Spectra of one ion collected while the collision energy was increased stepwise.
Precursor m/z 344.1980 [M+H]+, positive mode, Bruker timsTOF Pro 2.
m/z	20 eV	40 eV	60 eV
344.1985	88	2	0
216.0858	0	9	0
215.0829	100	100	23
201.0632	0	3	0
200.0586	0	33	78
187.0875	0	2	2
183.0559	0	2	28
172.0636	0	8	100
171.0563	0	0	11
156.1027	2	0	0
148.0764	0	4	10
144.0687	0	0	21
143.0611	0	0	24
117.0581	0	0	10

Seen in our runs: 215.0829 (C12H11N2O2+) tops the low-energy scan, 172.0636 (C10H8N2O+) tops the high-energy scan.
{"fragments": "215.0829 C12H11N2O2+; 200.0586 C11H8N2O2+; 183.0559 C11H7N2O+; 172.0636 C10H8N2O+; 171.0563 C10H7N2O+; 144.0687 C9H8N2+; 143.0611 C9H7N2+", "formula": "C19H25N3O3", "smiles": "c1(C(=O)N2CCC(C)C(OC)C2)cnn(-c2ccccc2OC)c1C", "name": "3-methoxy-1-[1-(2-methoxyphenyl)-5-methyl-1H-pyrazole-4-carbonyl]-4-methylpiperidine"}
